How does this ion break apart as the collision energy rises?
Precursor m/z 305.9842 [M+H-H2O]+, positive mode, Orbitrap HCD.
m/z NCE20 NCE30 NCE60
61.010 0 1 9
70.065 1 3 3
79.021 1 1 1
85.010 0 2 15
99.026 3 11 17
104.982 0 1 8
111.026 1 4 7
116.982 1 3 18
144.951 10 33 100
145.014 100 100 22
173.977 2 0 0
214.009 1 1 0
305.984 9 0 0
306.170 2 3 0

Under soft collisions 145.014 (C6H9S2+) leads; under hard collisions 144.951 (C5H2ClOS+) leads.
{"formula": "C11H14ClNO2S3", "smiles": "O=C(NCC1(O)CSCCSC1)c1ccc(Cl)s1"}
